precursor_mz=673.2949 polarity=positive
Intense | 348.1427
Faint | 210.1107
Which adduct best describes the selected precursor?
[2M+Na]+
Molecular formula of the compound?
C16H23NO6
Which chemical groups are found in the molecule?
carboxylic acid, amide, furan
Structure, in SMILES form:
Cc1oc(CN(C)C(=O)C(C)OCC2CCCO2)cc1C(=O)O
Instrument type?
Bruker timsTOF Pro 2
Energy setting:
60 eV
CCS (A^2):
245.8
